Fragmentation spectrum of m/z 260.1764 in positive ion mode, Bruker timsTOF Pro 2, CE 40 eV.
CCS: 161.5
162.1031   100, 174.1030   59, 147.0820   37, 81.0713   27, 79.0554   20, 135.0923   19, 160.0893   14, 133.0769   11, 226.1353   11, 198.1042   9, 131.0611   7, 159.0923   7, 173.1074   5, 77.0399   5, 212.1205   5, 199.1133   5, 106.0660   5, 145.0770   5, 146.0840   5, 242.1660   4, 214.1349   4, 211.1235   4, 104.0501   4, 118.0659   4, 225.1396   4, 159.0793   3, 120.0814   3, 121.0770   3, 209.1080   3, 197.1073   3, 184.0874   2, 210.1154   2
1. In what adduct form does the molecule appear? [M+H]+
2. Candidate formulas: C12H22FN3O2 (-1.9 ppm), C15H21N3O (+2.6 ppm), C14H26ClNO (-4.5 ppm), C10H21F4N3 (+7.6 ppm); 6 CHNOPSFCl formulas within 10 ppm
3. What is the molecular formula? C15H21N3O
4. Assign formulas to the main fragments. 174.1030 C10H12N3+; 162.1031 C9H12N3+; 135.0923 C8H11N2+; 81.0713 C6H9+; 79.0554 C6H7+
5. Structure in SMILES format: Cc1cc(C)c(C#N)c(N(C)CC2(O)CCCC2)n1
